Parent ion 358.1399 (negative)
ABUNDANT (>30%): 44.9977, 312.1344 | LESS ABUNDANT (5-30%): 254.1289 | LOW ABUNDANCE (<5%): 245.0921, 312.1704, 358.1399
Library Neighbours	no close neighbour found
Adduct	[M+HCOO]-
Neutral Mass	313.1426
Candidate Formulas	C17H19N3O3 (-3.0 ppm), C11H24ClN3O5 (+4.0 ppm), C10H24N3O6P (+4.6 ppm); 17 CHNOPSFCl formulas within 5 ppm
Formula	C17H19N3O3
Smiles	O=C(COc1ccc2c(c1)NC(=O)CC2)NCCn1cccc1
Instrument	Orbitrap ID-X
Collision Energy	NCE 15
